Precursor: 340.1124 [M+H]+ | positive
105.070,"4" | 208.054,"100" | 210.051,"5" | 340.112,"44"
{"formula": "C18H17N3O2S", "smiles": "CC(=O)Nc1ccc2nc(NC(=O)Cc3ccc(C)cc3)sc2c1", "instrument": "Bruker timsTOF Pro 2", "collision_energy": "20 eV", "ccs": "185.7"}
